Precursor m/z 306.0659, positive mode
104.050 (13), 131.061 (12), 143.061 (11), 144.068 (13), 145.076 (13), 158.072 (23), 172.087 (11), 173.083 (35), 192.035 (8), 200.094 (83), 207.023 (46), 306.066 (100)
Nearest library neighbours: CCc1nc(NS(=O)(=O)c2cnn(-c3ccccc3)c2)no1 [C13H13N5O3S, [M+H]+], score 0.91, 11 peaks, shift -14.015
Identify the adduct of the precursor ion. [M+H]+
Formula: C12H11N5O3S
Which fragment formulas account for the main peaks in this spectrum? 207.023 C9H7N2O2S+; 145.076 C9H9N2+; 144.068 C9H8N2+; 143.061 C9H7N2+
Total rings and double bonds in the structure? 10
Propose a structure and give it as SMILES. Cc1nc(NS(=O)(=O)c2cnn(-c3ccccc3)c2)no1
What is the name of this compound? N-(5-methyl-1,2,4-oxadiazol-3-yl)-1-phenyl-1H-pyrazole-4-sulfonamide
Which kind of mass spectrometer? Bruker timsTOF Pro 2
Which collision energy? 20 eV
CCS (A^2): 170.5
